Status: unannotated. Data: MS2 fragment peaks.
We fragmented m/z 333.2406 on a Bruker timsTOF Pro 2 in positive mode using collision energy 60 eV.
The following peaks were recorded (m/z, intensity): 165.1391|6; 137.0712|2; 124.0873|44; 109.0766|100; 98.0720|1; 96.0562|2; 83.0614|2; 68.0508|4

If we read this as [M+H]+, the neutral should be 333.2406 - 1.0073 = 332.2333 Da.
10 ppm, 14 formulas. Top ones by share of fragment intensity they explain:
C14H29FN6O2 -0.8 ppm, 99%
C15H33N4O2P -2.4 ppm, 99%
C17H28N6O +2.6 ppm, 100%
Result: C17H28N6O (+2.6 ppm, RDBE 7). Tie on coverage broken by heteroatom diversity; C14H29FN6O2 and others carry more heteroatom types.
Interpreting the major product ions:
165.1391 C10H17N2+, loss of C7H12N4O
124.0873 C6H10N3+, loss of C11H19N3O
109.0766 C6H9N2+, loss of C11H20N4O
68.0508 C4H6N+, loss of C13H23N5O
Fragmentation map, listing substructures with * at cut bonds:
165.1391 *Cc1c(C)nn(CC(C)C)c1C
124.0873 *CCCc1nncn1C
What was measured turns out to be CC(C)Cn1nc(C)c(CC(=O)NCCCc2nncn2C)c1C, i.e. C17H28N6O.
